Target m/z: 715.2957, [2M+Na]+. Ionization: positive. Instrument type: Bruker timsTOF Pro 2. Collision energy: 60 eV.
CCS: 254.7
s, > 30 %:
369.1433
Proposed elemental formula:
C18H22N2O5
